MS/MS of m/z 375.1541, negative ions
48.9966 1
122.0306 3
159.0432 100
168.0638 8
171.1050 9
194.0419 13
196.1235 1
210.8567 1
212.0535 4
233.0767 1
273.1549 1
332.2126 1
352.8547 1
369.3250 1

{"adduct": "[M+HCOO]-", "candidate_formulas": "C16H21F3N2O2 (+1.2 ppm), C14H18N8O2 (+1.9 ppm), C14H26N4OS2 (+3.3 ppm), C13H23ClN6O2 (-3.6 ppm), C15H29Cl2FO2 (+9.2 ppm); 46 CHNOPSFCl formulas within 10 ppm", "formula": "C16H21F3N2O2", "fragments": "194.0419 C10H6F2NO-; 159.0432 C8H6F3-", "smiles": "Cc1cc(C(F)(F)F)ccc1CNC(=O)NC1CCC(O)CC1", "name": "3-{[2-methyl-4-(trifluoromethyl)phenyl]methyl}-1-[(1r,4r)-4-hydroxycyclohexyl]urea", "instrument": "Bruker timsTOF Pro 2", "collision_energy": "60 eV", "ccs": "191.1"}
